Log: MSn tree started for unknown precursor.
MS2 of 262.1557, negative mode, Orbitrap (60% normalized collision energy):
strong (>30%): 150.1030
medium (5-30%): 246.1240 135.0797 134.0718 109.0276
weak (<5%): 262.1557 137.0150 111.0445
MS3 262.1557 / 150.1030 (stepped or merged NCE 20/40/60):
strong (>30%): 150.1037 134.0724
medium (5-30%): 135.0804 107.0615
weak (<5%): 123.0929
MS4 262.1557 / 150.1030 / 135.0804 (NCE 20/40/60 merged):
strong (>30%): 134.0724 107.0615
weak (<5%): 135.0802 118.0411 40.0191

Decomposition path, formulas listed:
C14H20N3O2-, minus C6H8O2 gives C8H12N3-, minus CH3 gives C7H9N3-
Adduct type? [M-H]-
Deduce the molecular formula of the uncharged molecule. C14H21N3O2
Resolved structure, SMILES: CC(C)(C)c1ncc(NC(=O)C2CCOCC2)cn1
